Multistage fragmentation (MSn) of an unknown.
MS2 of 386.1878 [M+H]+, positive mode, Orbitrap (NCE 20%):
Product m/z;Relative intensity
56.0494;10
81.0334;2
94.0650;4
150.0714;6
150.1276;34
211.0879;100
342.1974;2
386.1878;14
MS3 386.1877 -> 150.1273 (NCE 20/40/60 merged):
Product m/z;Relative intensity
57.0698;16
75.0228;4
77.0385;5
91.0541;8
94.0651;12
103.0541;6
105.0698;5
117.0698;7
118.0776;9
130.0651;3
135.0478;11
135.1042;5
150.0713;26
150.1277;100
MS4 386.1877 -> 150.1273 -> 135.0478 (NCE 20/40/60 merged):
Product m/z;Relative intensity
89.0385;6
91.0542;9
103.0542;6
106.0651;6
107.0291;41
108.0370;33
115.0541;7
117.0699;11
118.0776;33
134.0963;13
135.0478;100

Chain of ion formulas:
C21H25FN3O3+ -(C11H9FN2O3)-> C10H16N+
Question: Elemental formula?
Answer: C21H24FN3O3
Question: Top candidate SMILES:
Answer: CC(C)(C)c1ccc(NC(=O)NCC2CN(c3ccc(F)cc3)C(=O)O2)cc1
